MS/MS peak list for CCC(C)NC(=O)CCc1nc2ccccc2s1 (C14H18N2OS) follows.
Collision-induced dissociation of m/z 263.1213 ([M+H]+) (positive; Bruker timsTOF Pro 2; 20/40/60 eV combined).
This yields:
mz[190.0336]=100, mz[162.0382]=36, mz[148.0220]=32, mz[109.0111]=16,
mz[263.1223]=9, mz[189.0486]=9, mz[149.0293]=7, mz[104.0497]=2
